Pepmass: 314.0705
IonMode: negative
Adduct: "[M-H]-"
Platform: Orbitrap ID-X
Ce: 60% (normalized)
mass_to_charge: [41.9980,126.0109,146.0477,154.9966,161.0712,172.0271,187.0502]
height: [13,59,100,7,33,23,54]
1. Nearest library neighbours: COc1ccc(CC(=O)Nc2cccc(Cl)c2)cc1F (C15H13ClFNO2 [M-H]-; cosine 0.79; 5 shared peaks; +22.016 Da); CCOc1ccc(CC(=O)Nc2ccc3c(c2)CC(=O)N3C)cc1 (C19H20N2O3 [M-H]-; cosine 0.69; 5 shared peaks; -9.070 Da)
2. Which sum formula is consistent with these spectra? C16H14ClN3O2
3. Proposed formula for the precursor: C16H13ClN3O2-
4. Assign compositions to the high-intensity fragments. 41.9980 CNO-
5. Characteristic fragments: 41.9980 = cyanate
6. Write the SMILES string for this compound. CN1C(=O)Cc2cc(NC(=O)Nc3cccc(Cl)c3)ccc21
